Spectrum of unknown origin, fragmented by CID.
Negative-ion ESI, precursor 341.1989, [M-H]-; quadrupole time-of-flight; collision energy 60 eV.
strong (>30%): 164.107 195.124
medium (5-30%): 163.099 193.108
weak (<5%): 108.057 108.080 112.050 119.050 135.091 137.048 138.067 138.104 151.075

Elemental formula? C19H26N4O2
What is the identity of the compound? 2-(2,5-dimethylphenyl)-1-{2-[3-(methoxymethyl)-1H-1,2,4-triazol-5-yl]piperidin-1-yl}ethan-1-one
Compound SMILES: COCc1n[nH]c(C2CCCCN2C(=O)Cc2cc(C)ccc2C)n1
